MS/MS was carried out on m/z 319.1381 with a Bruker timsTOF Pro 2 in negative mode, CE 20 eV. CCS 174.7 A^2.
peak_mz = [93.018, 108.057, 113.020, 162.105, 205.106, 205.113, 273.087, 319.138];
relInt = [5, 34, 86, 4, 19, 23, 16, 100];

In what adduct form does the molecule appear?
[M-H]-
Which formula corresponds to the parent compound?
C16H18F2N4O
Structure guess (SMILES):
CC(C)C(NC(=O)c1cc(F)ccc1F)c1nnc2n1CCC2
